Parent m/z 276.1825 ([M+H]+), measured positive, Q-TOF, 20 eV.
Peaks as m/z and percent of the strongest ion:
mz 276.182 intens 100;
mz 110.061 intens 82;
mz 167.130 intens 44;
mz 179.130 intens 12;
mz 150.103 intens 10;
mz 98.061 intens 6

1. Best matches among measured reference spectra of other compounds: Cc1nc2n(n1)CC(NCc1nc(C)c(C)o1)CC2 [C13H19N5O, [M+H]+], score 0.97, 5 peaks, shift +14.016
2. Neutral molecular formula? C14H21N5O
3. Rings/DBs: 7
4. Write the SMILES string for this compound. CCc1nc2n(n1)CC(NCc1nc(C)c(C)o1)CC2
